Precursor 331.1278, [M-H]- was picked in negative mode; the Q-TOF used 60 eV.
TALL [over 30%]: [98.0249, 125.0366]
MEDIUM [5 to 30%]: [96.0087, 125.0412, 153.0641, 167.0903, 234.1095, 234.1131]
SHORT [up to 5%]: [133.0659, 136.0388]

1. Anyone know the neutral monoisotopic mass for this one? 332.1348
2. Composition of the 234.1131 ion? C13H16NO3-
3. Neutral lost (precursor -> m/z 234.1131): C2H2F3N
4. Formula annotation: C15H19F3N2O3
5. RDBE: 6
6. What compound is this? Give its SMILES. O=C1CC(N(C(=O)C2CCCC(C(F)(F)F)C2)C2CC2)C(=O)N1
